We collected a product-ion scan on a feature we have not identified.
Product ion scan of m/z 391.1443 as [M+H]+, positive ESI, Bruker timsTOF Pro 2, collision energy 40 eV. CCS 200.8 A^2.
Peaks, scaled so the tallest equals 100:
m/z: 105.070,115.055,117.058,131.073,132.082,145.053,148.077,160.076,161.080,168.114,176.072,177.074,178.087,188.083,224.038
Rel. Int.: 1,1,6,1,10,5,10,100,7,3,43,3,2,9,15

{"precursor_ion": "C18H23N4O4S+", "formula": "C18H22N4O4S", "groups": "lactam, aniline nitrogen, sulfonamide, benzene ring", "smiles": "CC1(C)C(=O)Nc2ccc(S(=O)(=O)Nc3nnc(CC4CCCC4)o3)cc21", "name": "N-[5-(cyclopentylmethyl)-1,3,4-oxadiazol-2-yl]-3,3-dimethyl-2-oxo-2,3-dihydro-1H-indole-5-sulfonamide"}
